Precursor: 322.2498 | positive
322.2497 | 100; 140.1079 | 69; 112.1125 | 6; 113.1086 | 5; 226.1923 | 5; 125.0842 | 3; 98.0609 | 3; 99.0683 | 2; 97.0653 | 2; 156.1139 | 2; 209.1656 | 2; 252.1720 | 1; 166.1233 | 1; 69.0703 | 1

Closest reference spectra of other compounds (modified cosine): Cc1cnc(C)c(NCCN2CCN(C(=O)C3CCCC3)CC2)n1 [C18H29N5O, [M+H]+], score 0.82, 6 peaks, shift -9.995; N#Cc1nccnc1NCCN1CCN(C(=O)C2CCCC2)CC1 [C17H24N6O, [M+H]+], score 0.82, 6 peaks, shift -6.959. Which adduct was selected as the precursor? [M+H]+. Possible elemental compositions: C16H36NO3P (-2.4 ppm), C18H31N3O2 (+2.8 ppm), C17H36ClNO2 (-2.9 ppm), C11H28FN9O (+7.6 ppm), C23H31N (-9.7 ppm); 10 CHNOPSFCl formulas within 10 ppm. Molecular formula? C18H31N3O2. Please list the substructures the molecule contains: amide, tertiary amine, piperazine. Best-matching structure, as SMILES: CC(C(=O)NCCN1CCN(C(=O)C(C)C2CC2)CC1)C1CC1. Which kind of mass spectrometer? Bruker timsTOF Pro 2. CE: stepped 20/40/60 eV. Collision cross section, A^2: 188.3.
